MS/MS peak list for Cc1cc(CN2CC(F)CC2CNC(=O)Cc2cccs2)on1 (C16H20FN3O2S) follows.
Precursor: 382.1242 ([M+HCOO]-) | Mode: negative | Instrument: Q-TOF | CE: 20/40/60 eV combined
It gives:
> 30 %:
316.1123 [C16H18N3O2S-],336.1199 [C16H19FN3O2S-]
5–30 %:
96.0039,97.0124
≤ 5 %:
275.0886
